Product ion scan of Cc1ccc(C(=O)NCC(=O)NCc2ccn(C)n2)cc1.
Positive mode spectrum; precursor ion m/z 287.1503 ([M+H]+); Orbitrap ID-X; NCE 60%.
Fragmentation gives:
Big peaks (> 30 %): 95.0601 [C5H7N2+], 119.0489 [C8H7O+]. Mid-size peaks (5–30 %): 91.0539 [C7H7+], 109.0645, 119.0596. Small peaks (≤ 5 %): 55.0415 [C3H5N+], 65.0383.
